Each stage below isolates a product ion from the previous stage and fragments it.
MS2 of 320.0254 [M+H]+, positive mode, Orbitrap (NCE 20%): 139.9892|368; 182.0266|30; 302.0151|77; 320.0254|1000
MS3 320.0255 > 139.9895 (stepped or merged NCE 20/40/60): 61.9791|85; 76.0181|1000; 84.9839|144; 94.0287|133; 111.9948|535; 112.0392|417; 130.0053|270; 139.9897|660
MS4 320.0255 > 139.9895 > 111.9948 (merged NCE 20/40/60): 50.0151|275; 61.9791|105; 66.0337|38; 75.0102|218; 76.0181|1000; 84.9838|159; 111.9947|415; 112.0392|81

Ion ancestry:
C14H11ClN3O2S+ -(C8H8N2OS)-> C6H3ClNO+ -(CO)-> C5H3ClN+
Formula	C14H10ClN3O2S
Smiles	COc1ccc2nc(NC(=O)c3cccnc3Cl)sc2c1
Name	2-chloro-N-(6-methoxy-1,3-benzothiazol-2-yl)nicotinamide
